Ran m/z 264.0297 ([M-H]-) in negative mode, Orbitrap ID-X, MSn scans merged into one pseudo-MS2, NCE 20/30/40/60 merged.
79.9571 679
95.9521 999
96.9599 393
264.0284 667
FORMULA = C7H11N3O6S
CLASS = Carboxylic acids and derivatives / Amino acids, peptides, and analogues
NAME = Avibactam
SMILES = NC(=O)C1CCC2CN1C(=O)N2OS(=O)(=O)O
